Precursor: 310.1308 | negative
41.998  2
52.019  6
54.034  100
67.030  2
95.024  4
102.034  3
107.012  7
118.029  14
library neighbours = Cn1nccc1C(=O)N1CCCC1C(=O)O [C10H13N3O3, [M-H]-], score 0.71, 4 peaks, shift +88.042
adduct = [M-H]-
neutral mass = 311.1382
candidate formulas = C16H17N5O2 (-0.5 ppm), C8H19ClFN9O (-1.4 ppm), C11H18ClN9 (+2.3 ppm); 14 CHNOPSFCl formulas within 5 ppm
formula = C16H17N5O2
fragments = 107.012 C4HN3O-, 52.019 C3H2N-
diagnostic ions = 41.998 = cyanate
smiles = COc1ccc(-c2cc(C(=O)Nc3cnn(C)c3)n(C)n2)cc1
name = 3-(4-methoxyphenyl)-1-methyl-N-(1-methyl-1H-pyrazol-4-yl)-1H-pyrazole-5-carboxamide
instrument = Orbitrap ID-X
collision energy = 60% (normalized)
